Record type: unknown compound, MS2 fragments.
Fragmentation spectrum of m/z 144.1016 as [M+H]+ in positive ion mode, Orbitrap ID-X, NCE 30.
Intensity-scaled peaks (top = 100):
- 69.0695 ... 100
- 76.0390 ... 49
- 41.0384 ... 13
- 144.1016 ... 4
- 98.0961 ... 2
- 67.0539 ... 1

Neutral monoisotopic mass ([M+H]+): 144.1016 - 1.0073 = 143.0943 Da
Unique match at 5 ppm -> C7H13NO2 (-2.1 ppm, RDBE = 2)
Main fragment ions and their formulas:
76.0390 C2H6NO2+, loss of C5H8
69.0695 C5H9+, loss of glycine (C2H5NO2)
41.0384 C3H5+, loss of C4H9NO2
Substructures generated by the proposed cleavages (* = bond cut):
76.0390 *NCC(=O)O
69.0695 *C1CCCC1
Which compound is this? 2-(cyclopentylamino)acetic acid, C7H13NO2, SMILES O=C(O)CNC1CCCC1.
